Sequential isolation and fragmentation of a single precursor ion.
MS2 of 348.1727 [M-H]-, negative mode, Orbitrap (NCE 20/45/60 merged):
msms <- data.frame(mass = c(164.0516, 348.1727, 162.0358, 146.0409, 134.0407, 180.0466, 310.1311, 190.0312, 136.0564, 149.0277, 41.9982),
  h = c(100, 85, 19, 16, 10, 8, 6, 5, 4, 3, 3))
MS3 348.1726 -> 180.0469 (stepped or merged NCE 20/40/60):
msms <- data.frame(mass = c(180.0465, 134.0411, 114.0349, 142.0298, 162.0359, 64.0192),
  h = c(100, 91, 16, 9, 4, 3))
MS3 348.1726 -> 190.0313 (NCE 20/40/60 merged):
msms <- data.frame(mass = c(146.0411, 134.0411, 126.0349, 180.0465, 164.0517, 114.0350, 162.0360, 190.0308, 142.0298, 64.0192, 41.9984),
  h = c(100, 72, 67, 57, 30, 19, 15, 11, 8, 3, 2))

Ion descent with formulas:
C18H23FN3O3- -(C9H16N2O)-> C9H7FNO2-
C18H23FN3O3- -(C8H18N2O)-> C10H5FNO2-
FORMULA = C18H24FN3O3
SMILES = CC1(C)CN(CCNC(=O)C2CC(=O)Nc3cc(F)ccc32)CCO1
